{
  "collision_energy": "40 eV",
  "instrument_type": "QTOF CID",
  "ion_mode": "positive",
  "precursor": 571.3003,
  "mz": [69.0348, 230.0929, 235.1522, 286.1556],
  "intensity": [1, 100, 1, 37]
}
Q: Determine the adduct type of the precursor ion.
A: [2M+H]+
Q: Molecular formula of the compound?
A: C16H19N3O2
Q: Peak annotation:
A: 286.1556 C16H20N3O2+, 230.0929 C12H12N3O2+
Q: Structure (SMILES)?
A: CC(C)(C)NC(=O)c1cccc(-c2noc(C3CC3)n2)c1
